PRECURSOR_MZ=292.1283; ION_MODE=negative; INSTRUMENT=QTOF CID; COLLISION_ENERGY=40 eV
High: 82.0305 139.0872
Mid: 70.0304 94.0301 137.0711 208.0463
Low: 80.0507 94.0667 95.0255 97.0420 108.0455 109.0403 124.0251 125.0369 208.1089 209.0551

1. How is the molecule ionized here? [M-H]-
2. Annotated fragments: 208.0463 C7H7F3N2O2-; 139.0872 C7H11N2O-; 137.0711 C7H9N2O-; 94.0301 C5H4NO-; 70.0304 C3H4NO-
3. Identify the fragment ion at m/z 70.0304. C3H4NO-
4. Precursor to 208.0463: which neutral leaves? C5H10N
5. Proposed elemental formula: C12H18F3N3O2
6. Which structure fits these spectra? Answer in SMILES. CC(CC(F)(F)F)NC(=O)N1CCN(C2CC2)C(=O)C1
